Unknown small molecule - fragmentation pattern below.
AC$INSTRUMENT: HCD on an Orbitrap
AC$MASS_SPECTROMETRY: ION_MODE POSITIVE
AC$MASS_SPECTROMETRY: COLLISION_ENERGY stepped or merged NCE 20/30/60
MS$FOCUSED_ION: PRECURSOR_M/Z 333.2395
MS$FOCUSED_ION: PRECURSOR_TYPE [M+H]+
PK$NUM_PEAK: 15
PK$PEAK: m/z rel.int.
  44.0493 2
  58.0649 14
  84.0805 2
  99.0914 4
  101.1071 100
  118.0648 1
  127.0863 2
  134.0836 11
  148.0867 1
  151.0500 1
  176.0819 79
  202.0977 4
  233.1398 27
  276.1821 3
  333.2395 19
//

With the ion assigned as [M+H]+, the free molecule has mass 333.2395 - 1.0073 = 332.2322.
Of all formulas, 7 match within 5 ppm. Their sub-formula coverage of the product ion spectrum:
C17H36N2S2 +0.7 ppm, 61%
C17H28N6O -0.7 ppm, 100%
C14H29FN6O2 -4.2 ppm, 53%
Anyone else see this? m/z 176.0819 fits C9H10N3O+ from C17H28N6O but nothing from C17H36N2S2.
Best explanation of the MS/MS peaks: C17H28N6O (-0.7 ppm, RDBE 7).
Here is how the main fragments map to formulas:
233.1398 C12H17N4O+, loss of C5H12N2
176.0819 C9H10N3O+, loss of C8H19N3
134.0836 C8H10N2+, loss of C9H19N4O
101.1071 C5H13N2+, loss of C12H16N4O
58.0649 C3H8N+, loss of C14H21N5O
Formula C17H28N6O - structure CN1CCN(C(=O)NCc2ccnc(N3CCN(C)CC3)c2)CC1.
